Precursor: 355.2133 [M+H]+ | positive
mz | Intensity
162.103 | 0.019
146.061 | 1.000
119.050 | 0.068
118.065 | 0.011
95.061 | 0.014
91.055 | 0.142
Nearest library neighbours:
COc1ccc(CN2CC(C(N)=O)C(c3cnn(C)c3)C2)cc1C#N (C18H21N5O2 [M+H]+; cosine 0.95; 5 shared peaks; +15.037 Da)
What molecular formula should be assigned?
C20H26N4O2
Fragmentation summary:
146.061 C9H8NO+; 119.050 C8H7O+; 91.055 C7H7+
Which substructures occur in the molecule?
methoxy, tertiary amine, nitrile, benzene ring, pyrrolidine, pyrazole
Annotated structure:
CCOCC1CN(Cc2ccc(OC)c(C#N)c2)CC1c1cnn(C)c1
Structure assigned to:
5-{[(3S,4R)-3-(ethoxymethyl)-4-(1-methyl-1H-pyrazol-4-yl)pyrrolidin-1-yl]methyl}-2-methoxybenzonitrile
MS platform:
Bruker timsTOF Pro 2
Which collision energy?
40 eV
CCS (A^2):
193.3
